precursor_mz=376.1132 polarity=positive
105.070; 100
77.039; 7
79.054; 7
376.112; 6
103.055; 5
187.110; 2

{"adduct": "[M+H]+", "formula": "C18H18FN3O3S", "smiles": "COc1cc(S(=O)(=O)Nc2ccnn2Cc2cccc(C)c2)ccc1F", "instrument": "Bruker timsTOF Pro 2", "collision_energy": "stepped 20/40/60 eV", "ccs": "188.2"}
